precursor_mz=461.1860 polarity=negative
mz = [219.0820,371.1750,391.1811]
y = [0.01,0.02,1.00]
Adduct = [M-H]-
Candidate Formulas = C14H26N10O8 (-0.5 ppm), C25H26F4N2O2 (+0.5 ppm), C13H31ClN8O8 (-4.5 ppm); 113 CHNOPSFCl formulas within 5 ppm
Formula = C25H26F4N2O2
Fragments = 391.1811 C22H23F4N2-
Class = Organoheterocyclic compounds > Quinolines and derivatives > Aminoquinolines and derivatives
Smiles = c1c(F)cc2c(c1C(C)(C)CC(O)(CNc1cccc3nc(C)ccc13)C(F)(F)F)OCC2
Name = Mapracorat
Instrument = Orbitrap ID-X
Collision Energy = NCE 15%
